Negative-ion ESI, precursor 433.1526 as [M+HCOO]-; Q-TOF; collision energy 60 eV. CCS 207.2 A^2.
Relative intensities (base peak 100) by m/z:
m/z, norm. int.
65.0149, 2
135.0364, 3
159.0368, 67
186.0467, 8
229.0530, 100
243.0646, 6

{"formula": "C19H21FN4O4", "groups": "alcohol; benzene ring; pyrazole; pyrimidine; aryl fluoride", "smiles": "O=c1c2cnn(-c3ccc(F)cc3)c2ncn1CC(O)COC1CCOCC1", "name": "1-(4-fluorophenyl)-5-[2-hydroxy-3-(oxan-4-yloxy)propyl]-1H,4H,5H-pyrazolo[3,4-d]pyrimidin-4-one"}
